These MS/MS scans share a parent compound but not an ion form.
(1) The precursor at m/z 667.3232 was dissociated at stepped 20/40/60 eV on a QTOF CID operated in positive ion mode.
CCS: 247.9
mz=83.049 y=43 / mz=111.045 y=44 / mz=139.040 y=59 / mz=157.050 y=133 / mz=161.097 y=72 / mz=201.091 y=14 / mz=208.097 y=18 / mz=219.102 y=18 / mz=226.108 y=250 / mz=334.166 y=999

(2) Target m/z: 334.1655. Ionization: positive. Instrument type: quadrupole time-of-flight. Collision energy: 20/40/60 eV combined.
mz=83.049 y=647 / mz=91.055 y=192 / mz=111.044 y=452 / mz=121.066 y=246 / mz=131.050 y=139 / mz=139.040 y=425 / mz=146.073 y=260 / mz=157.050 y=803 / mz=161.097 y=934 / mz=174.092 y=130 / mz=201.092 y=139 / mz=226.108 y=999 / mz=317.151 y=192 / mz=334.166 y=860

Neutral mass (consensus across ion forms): 333.1580 from 667.3232 as [2M+H]+, 333.1582 from 334.1655 as [M+H]+
1. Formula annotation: C18H23NO5
2. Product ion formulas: from the [2M+H]+ precursor, 334.166 C18H24NO5+, 226.108 C11H16NO4+, 161.097 C11H13O+, 157.050 C7H9O4+, 139.040 C7H7O3+
3. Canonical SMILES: COc1ccc(C2CCCN2C(=O)C2=CC(O)C(O)C(O)C2)cc1
